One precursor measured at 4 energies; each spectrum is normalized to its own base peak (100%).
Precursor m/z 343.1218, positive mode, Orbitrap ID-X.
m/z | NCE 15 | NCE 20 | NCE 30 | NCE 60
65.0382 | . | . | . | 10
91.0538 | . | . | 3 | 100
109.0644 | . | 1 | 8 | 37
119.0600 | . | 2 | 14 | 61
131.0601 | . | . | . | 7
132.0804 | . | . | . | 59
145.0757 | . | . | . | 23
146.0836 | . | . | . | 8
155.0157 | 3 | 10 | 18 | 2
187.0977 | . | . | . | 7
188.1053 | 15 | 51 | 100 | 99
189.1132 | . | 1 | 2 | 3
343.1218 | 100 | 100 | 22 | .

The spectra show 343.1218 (C17H19N4O2S+) as the strongest signal at low energy, with 91.0538 (C7H7+) taking its place at high energy.
1. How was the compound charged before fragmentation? [M+H]+
2. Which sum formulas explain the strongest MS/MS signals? 188.1053 C10H12N4+, 155.0157 C7H7O2S+, 91.0538 C7H7+
3. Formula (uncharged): C17H18N4O2S
4. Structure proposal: Cc1ccc(S(=O)(=O)n2nc(-c3ccc(C)c(C)c3)nc2N)cc1
5. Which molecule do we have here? 3-(3,4-DIMETHYLPHENYL)-1-(4-METHYLBENZENESULFONYL)-1H-1,2,4-TRIAZOL-5-AMINE
